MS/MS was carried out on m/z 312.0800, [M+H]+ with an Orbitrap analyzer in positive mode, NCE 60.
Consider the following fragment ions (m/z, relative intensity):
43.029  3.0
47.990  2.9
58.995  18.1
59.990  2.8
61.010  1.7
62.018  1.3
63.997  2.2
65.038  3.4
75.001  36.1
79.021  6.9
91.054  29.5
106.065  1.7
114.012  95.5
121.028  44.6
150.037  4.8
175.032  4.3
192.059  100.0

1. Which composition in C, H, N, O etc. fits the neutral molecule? C16H13N3O2S
2. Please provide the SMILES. O=C(Nc1nnc(Cc2ccccc2)s1)c1ccccc1O
